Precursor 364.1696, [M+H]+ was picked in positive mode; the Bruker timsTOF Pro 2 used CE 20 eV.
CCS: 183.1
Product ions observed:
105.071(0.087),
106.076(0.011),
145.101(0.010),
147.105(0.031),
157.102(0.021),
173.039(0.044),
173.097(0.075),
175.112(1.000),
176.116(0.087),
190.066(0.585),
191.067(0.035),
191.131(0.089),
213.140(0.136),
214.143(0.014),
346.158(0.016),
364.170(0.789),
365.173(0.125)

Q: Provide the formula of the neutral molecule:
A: C18H25N3O3S
Q: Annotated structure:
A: c1cc(C2OCCCC2NS(=O)(=O)c2cn(C(C)C)cn2)ccc1C
